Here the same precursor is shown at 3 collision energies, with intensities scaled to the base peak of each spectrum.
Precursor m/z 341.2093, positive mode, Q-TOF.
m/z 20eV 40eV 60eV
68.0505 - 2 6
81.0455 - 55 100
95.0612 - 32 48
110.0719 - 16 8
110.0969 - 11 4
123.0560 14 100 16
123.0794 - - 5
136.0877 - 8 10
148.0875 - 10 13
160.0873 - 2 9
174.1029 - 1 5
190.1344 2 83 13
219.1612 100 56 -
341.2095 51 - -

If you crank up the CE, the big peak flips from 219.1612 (C12H19N4+) to 81.0455 (C4H5N2+).
{"adduct": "[M+H]+", "fragments": "219.1612 C12H19N4+; 190.1344 C11H16N3+; 148.0875 C8H10N3+; 136.0877 C7H10N3+; 123.0560 C6H7N2O+; 110.0969 C7H12N+; 110.0719 C5H8N3+; 95.0612 C5H7N2+", "formula": "C18H24N6O", "smiles": "O=C(CCc1c[nH]cn1)N1CC(c2nc(C3CC3)n[nH]2)C(C2CC2)C1"}
